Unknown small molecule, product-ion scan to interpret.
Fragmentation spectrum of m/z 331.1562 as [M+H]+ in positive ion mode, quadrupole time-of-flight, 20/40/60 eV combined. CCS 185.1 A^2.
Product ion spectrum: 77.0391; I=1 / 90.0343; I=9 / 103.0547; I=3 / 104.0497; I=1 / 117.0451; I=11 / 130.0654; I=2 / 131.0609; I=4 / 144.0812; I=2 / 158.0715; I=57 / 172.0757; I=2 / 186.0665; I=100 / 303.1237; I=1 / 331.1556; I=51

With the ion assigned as [M+H]+, the free molecule has mass 331.1562 - 1.0073 = 330.1489.
At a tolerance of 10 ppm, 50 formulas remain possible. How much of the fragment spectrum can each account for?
C20H18N4O +2.6 ppm, 99%
C10H16F2N10O +3.8 ppm, 100%
C15H18F4N4 +6.6 ppm, 100%
Explained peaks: C20H18N4O ties C15H18F4N4. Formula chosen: C20H18N4O (+2.6 ppm, RDBE 14).
Main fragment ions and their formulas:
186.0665 C10H8N3O+, loss of C10H11N
158.0715 C9H8N3+, loss of C11H11NO
103.0547 C8H7+, loss of C12H12N4O
90.0343 C6H4N+, loss of C14H15N3O
Conclusion: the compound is Cc1nnc(-c2ccc(C(=O)N3CC4(CC4)c4ccccc43)cc2)[nH]1, formula C20H18N4O.
